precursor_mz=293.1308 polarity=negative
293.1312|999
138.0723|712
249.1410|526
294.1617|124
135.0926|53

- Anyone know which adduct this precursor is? [M-H]-
- What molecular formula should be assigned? C15H19FN2O3
- Assign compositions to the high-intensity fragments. 249.1410 C14H18FN2O-, 138.0723 C8H9FN-, 135.0926 C8H11N2-
- Rings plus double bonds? 7
- Elucidated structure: CC1CN(C(=O)c2ccc(N(C)C)cc2F)CC1C(=O)O
- Which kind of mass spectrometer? Bruker timsTOF Pro 2
- CE: 20 eV
- Collision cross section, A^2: 179.7
